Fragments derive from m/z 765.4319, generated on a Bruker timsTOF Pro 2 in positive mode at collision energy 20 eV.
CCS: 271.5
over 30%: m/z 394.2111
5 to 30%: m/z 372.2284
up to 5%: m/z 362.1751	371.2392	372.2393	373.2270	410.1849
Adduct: [2M+Na]+
Formula: C21H29N3O3
Fragments: 394.2111 C21H29N3NaO3+
